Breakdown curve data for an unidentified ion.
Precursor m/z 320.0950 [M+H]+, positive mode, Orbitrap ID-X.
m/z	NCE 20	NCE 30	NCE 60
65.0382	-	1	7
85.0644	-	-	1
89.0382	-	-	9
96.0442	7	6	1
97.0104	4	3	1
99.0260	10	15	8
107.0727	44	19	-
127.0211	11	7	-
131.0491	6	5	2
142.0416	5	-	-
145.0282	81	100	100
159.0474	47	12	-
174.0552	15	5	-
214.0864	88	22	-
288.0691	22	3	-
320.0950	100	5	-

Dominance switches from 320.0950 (C16H18NO4S+) to 145.0282 (C9H5O2+) across the collision energy range.
Q: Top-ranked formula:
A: C16H17NO4S
Q: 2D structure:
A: COC(=O)CSC1CCN(C(=O)c2cc3ccccc3o2)C1
